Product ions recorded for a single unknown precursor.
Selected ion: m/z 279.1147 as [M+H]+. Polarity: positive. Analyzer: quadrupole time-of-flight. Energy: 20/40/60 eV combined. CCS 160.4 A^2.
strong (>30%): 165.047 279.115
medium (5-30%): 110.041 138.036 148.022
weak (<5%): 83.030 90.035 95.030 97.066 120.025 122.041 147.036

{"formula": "C14H15FN2O3", "smiles": "c1(F)ccc2c(=O)n(CC3(O)CCCOC3)cnc2c1"}
